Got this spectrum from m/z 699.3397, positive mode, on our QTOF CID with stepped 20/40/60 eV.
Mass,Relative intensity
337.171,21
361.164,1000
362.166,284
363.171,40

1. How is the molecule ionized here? [2M+Na]+
2. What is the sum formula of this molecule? C19H22N4O2
3. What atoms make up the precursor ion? C38H44N8NaO4+
4. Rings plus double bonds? 11
5. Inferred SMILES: O=C(c1cn[nH]c1C)N1CC(CCN2CCCC2=O)c2ccccc21
